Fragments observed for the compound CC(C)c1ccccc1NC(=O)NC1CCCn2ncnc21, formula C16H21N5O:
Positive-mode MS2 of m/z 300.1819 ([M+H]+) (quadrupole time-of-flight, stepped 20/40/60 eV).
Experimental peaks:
high (over 30%)	139.098 [C6H11N4+] 122.072 [C6H8N3+]
mid (5 to 30%)	300.182 [C16H22N5O+] 165.077 [C7H9N4O+] 144.081 [C10H10N+]
low (up to 5%)	136.112 [C9H14N+] 120.081 [C8H10N+] 94.065 [C6H8N+] 68.049 [C4H6N+]
